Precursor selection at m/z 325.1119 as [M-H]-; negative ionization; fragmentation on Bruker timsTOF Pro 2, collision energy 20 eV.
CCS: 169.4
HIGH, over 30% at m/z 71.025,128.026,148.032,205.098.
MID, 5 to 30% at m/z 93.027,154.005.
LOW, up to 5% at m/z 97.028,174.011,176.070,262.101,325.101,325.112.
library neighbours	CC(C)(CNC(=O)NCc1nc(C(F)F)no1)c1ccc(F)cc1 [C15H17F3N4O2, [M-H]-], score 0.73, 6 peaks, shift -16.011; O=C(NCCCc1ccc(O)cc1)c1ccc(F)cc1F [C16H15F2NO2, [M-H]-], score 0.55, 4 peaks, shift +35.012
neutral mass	326.1190
formula	C14H16F2N4O3
smiles	COc1cccc(CCNC(=O)NCc2nc(C(F)F)no2)c1
